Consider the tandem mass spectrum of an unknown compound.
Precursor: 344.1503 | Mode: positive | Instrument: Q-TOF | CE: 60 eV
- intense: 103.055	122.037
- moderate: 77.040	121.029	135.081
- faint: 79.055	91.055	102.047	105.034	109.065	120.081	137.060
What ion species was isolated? [M+H]+. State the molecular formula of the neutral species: C19H21NO5. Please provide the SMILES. COC(=O)C(C)(NC(=O)COc1ccccc1OC)c1ccccc1.
